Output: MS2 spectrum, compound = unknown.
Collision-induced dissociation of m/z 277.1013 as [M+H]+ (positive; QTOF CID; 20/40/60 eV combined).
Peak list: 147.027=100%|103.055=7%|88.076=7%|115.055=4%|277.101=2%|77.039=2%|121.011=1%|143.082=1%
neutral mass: 276.0932
precursor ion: C14H17N2O2S+
fragments: 147.027 C9H7S+, 88.076 C4H10NO+
formula: C14H16N2O2S
rdbe: 8
groups: alcohol, urea, benzene ring, thiophene
smiles: O=C(NCc1cc2ccccc2s1)NC1CC(O)C1
